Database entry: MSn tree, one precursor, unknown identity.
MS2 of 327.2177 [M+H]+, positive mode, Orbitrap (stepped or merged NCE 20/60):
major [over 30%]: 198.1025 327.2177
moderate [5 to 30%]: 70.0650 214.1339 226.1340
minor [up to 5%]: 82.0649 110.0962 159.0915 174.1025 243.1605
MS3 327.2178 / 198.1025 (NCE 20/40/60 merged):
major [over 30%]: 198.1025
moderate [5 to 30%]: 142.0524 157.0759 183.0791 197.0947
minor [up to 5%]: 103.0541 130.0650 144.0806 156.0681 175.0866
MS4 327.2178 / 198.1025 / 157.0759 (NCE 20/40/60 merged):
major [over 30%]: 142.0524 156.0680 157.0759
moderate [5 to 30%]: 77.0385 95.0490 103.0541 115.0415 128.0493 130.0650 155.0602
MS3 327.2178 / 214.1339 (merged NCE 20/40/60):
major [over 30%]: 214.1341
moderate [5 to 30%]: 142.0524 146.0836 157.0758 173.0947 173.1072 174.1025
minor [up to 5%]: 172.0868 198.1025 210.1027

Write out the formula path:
C19H27N4O+, minus C7H15NO gives C12H12N3+, minus C2H3N gives C10H9N2+
C19H27N4O+, minus C6H11NO gives C13H16N3+
{"formula": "C19H26N4O", "smiles": "Cc1cc(C)c2ccc(NC3CCN(C4CCOCC4)C3)nc2n1"}
